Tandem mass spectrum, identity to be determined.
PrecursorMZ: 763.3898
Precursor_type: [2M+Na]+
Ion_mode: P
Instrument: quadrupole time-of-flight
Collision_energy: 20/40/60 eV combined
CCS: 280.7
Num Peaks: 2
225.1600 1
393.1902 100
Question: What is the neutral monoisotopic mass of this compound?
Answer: 370.2005
Question: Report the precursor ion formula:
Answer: C40H52N8NaO6+
Question: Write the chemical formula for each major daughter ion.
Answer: 393.1902 C20H26N4NaO3+
Question: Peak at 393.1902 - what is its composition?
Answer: C20H26N4NaO3+
Question: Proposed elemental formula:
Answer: C20H26N4O3
Question: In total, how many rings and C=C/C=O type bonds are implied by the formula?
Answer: 10
Question: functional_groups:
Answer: amide, tertiary amine, nitrile, benzene ring, piperidine, morpholine
Question: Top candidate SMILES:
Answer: CC(C(=O)Nc1ccccc1C#N)N1CCC(C(=O)N2CCOCC2)CC1
